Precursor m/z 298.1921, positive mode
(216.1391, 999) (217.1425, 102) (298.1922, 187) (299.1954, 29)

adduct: [M+H]+
formula: C18H23N3O
rdbe: 9
smiles: Cc1nccn1CC1CCCN1C(=O)CCc1ccccc1
instrument: Bruker timsTOF Pro 2
collision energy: 20 eV
ccs: 162.7
